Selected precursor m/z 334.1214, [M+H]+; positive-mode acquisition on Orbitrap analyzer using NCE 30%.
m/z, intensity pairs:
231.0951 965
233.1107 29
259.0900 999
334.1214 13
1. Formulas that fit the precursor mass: C19H15F4N (+0.2 ppm), C9H13F6N7 (+1.4 ppm), C16H19N3O3S (-1.8 ppm), C14H13F2N7O (-2.5 ppm), C8H21ClFN7O2S (-2.6 ppm); 35 CHNOPSFCl formulas within 5 ppm
2. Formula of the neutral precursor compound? C16H19N3O3S
3. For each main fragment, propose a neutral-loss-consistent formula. 259.0900 C14H15N2OS+, 231.0951 C13H15N2S+
4. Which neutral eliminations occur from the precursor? C2H5NO2 (glycine) to 259.0900
5. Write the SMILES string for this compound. CCC1CCc2nc(SCC(=O)NCC(=O)O)c(C#N)cc2C1
